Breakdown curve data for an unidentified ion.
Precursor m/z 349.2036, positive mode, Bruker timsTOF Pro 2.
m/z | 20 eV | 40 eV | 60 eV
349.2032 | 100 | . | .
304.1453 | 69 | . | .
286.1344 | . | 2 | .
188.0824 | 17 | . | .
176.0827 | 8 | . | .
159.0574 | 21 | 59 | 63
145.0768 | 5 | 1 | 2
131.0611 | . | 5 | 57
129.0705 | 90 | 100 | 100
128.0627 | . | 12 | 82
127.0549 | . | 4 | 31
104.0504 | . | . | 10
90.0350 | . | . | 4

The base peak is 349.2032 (C21H25N4O+) when the collision energy is low and 129.0705 (C10H9+) when it is high.
adduct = [M+H]+
formula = C21H24N4O
smiles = Cc1nc2c(C(=O)NCC3(N(C)C)Cc4ccccc4C3)cccc2[nH]1
